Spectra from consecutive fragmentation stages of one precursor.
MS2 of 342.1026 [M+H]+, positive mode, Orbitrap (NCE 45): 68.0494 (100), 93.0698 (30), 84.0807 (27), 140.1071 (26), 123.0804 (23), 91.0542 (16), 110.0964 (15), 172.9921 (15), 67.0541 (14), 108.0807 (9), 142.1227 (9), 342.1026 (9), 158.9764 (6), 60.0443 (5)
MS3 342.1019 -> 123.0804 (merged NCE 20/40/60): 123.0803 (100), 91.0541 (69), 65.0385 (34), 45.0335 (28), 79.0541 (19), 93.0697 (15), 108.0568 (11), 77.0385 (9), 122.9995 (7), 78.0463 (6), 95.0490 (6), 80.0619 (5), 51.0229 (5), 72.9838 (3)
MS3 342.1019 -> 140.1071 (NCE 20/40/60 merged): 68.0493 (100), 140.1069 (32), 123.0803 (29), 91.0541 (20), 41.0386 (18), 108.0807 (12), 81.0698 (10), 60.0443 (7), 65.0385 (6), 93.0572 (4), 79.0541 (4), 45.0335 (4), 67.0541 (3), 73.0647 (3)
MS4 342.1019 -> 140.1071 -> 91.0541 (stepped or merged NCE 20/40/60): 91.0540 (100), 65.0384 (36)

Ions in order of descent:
C17H22Cl2NO2+ -(C9H11Cl2NO)-> C8H11O+
C17H22Cl2NO2+ -(C9H8Cl2O)-> C8H14NO+ -(CH7NO)-> C7H7+
{"formula": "C17H21Cl2NO2", "smiles": "COC1CC2CCC(C1)N2C(=O)CCc1ccc(Cl)c(Cl)c1"}
